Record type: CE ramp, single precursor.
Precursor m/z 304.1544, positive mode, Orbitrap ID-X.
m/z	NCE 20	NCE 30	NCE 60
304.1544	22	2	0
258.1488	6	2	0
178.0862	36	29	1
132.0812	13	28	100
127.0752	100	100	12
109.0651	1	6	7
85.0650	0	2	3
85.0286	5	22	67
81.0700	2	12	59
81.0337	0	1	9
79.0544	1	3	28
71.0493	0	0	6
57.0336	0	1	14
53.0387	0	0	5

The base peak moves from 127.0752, C7H11O2+, at the lowest energy to 132.0812, C9H10N+, at the highest.
adduct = [M+H]+
fragments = 178.0862 C10H12NO2+, 132.0812 C9H10N+, 127.0752 C7H11O2+, 85.0286 C4H5O2+, 81.0700 C6H9+, 79.0544 C6H7+, 57.0336 C3H5O+
formula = C17H21NO4
smiles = O=C(O)C1c2ccccc2CCN1C(=O)CCC1CCCO1
